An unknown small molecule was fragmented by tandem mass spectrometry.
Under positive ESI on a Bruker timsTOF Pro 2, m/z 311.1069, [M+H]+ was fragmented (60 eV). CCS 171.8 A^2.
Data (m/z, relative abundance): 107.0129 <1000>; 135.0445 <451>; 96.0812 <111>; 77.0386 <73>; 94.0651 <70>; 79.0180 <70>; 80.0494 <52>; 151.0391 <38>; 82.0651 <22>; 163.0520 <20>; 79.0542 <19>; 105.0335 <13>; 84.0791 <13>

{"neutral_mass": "310.0987", "precursor_ion": "C14H19N2O4S+", "fragments": "135.0445 C8H7O2+; 107.0129 C6H3O2+; 96.0812 C6H10N+; 94.0651 C6H8N+; 80.0494 C5H6N+; 79.0180 C5H3O+; 77.0386 C6H5+", "diagnostic_ions": "77.0386 = phenyl", "formula": "C14H18N2O4S", "rdbe": "7", "groups": "secondary amine; sulfonamide; benzene ring; piperidine", "smiles": "O=S(=O)(c1ccc2c(c1)OCCO2)N1CC2CNCCC21"}
